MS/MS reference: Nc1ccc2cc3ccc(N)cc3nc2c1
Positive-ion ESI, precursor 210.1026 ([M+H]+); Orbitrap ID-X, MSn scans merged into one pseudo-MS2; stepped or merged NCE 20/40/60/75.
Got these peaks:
tall (over 30%): 210.1025 [C13H12N3+]	192.0681 [C13H8N2+]	182.0838	166.0651	139.0542
medium (5 to 30%): 140.0494	167.0729	164.0494	181.0760	193.0759 [C13H9N2+]	113.0385	154.0650	209.0946 [C13H11N3+]	63.0229	165.0573	89.0385
